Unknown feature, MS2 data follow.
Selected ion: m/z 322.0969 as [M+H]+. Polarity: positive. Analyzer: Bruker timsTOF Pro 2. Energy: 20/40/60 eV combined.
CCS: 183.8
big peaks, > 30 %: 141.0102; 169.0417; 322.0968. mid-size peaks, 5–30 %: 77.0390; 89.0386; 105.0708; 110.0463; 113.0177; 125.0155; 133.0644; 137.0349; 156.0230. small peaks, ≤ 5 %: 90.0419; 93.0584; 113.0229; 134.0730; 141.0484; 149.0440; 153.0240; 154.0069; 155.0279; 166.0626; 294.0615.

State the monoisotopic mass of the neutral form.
321.0880
Parent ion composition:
C15H17ClN3O3+
For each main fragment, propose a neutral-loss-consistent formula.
156.0230 C7H7ClNO+, 141.0102 C7H6ClO+, 137.0349 C6H5N2O2+, 125.0155 C7H6Cl+, 113.0177 C6H6Cl+, 105.0708 C8H9+, 89.0386 C7H5+, 77.0390 C6H5+
Assignment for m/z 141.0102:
C7H6ClO+
Seeing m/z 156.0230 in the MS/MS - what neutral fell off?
C8H10N2O2
Hallmark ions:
125.0155 = chlorobenzyl, 77.0390 = phenyl
Which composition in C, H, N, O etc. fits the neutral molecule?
C15H16ClN3O3
Rings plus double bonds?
9
Functional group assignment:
amide, benzene ring, aryl chloride
Structure, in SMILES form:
c1cc(C(=O)NCc2ccc(Cl)cc2OCC)nn(C)c1=O
